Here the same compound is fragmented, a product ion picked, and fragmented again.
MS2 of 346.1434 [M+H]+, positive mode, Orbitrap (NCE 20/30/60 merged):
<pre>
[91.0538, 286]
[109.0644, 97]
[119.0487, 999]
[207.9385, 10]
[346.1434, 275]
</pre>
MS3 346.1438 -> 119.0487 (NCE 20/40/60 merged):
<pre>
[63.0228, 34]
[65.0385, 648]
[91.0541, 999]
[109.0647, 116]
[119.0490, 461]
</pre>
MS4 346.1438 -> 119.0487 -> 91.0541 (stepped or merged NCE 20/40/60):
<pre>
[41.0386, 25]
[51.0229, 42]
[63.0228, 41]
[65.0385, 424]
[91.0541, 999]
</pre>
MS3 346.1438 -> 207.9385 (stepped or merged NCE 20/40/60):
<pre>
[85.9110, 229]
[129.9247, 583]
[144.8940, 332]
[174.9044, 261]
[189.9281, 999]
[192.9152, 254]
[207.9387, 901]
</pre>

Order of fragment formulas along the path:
C22H20NO3+ -(C14H13NO2)-> C8H7O+ -(CO)-> C7H7+
{"formula": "C22H19NO3", "smiles": "Cc1ccccc1C(=O)Nc1ccc(OC(=O)c2ccccc2C)cc1"}
